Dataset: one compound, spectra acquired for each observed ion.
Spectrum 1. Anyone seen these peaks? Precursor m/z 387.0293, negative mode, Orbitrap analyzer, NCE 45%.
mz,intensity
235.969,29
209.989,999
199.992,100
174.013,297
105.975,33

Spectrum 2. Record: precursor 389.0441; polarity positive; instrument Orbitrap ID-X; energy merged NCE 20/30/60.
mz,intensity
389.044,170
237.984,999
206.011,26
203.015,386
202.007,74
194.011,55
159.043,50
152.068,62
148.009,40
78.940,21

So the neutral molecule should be 388.0366 from 387.0293 as [M-H]-; 388.0368 from 389.0441 as [M+H]+.
Question: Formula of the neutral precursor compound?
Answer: C15H12ClF3N4OS
Question: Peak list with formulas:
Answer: from the [M+H]+ precursor, 237.984 C9H5ClN3OS+; 202.007 C9H4N3OS+; 152.068 C6H9F3N+
Question: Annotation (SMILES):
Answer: O=C(Nc1cnc(-c2ccc(Cl)s2)nc1)N1CC2CC2(C(F)(F)F)C1
